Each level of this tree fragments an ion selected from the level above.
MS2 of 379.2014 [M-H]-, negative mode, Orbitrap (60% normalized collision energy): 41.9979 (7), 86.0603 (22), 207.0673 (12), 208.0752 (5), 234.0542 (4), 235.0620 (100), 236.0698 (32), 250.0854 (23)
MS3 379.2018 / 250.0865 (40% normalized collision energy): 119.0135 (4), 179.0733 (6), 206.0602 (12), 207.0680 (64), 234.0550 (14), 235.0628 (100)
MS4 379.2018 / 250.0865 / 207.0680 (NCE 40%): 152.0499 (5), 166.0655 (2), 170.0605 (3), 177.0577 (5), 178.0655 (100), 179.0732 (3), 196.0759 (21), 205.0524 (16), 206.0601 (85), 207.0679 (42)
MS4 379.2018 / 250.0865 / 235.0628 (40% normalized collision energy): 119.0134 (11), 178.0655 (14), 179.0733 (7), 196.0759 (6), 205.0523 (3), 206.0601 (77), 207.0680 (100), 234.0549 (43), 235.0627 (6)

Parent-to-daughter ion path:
C23H27N2O3-, minus C7H15NO gives C16H12NO2-, minus C2H3O gives C14H9NO-
C23H27N2O3-, minus C7H15NO gives C16H12NO2-, minus CH3 gives C15H9NO2-
{"formula": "C23H28N2O3", "smiles": "CCOc1ccc(C(CNC(=O)C(C)C)c2c[nH]c3ccccc23)cc1OC"}
